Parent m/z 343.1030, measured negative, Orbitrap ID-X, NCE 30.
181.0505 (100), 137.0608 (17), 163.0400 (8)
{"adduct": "[M-H]-", "candidate_formulas": "C10H21ClN4O7 (+1.2 ppm), C15H20O9 (-1.3 ppm), C18H23Cl2FO (-2.1 ppm), C12H21FO10 (-4.6 ppm); 42 CHNOPSFCl formulas within 5 ppm", "formula": "C15H20O9", "precursor_ion": "C15H19O9-", "smiles": "C1(O)C(Oc2c(O)cccc2CCC(=O)O)OC(CO)C(O)C1O"}
